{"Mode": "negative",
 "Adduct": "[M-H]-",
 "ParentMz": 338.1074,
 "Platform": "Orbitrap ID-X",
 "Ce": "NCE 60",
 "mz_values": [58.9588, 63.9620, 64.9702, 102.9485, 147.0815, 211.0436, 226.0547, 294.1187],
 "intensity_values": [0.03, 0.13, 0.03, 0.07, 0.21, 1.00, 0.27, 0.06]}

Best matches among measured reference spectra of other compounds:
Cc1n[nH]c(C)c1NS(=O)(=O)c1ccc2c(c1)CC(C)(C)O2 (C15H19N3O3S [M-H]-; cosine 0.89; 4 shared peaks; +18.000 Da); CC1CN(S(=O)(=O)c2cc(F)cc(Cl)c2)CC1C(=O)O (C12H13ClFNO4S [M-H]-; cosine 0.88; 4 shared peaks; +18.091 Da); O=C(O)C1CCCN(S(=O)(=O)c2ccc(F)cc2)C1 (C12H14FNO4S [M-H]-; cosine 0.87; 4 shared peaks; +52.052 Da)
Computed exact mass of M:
339.1140
Formula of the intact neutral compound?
C16H21NO5S
Annotate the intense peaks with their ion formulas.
294.1187 C15H20NO3S-; 226.0547 C10H12NO3S-; 211.0436 C10H11O3S-; 147.0815 C10H11O-; 64.9702 HO2S-; 63.9620 O2S-
Neutral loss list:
CO2 (carbon dioxide) to 294.1187
Deduced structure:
CC1C(C(=O)O)CCN1S(=O)(=O)c1ccc2c(c1)CC(C)(C)O2
